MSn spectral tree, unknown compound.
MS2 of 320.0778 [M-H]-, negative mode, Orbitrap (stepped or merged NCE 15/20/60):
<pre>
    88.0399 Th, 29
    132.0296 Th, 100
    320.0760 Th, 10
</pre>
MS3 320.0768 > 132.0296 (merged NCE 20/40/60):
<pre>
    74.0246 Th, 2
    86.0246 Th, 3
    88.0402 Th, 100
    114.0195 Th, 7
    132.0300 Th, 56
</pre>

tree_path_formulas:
C15H14NO7- -(C11H8O3)-> C4H6NO4-
formula: C15H15NO7
smiles: Cc1cc(=O)oc2c(CN(CC(=O)O)CC(=O)O)c(O)ccc12
name: Calcein Blue
